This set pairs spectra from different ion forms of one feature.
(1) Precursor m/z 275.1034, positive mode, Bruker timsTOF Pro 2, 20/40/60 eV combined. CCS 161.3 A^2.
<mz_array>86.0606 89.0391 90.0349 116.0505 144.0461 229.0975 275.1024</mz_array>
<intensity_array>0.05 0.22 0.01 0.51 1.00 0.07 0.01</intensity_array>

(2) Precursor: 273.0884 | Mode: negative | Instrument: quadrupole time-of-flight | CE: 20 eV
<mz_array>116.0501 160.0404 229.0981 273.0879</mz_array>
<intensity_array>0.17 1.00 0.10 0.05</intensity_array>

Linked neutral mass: 274.0961 from 275.1034 as [M+H]+, 274.0957 from 273.0884 as [M-H]-
1. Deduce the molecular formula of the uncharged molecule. C14H14N2O4
2. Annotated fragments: from the [M-H]- precursor, 229.0981 C13H13N2O2-, 160.0404 C9H6NO2-, 116.0501 C8H6N-
3. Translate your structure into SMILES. N#CCc1cccc(C(=O)N2CCOCC2C(=O)O)c1
4. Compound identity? 4-[3-(cyanomethyl)benzoyl]morpholine-3-carboxylic acid
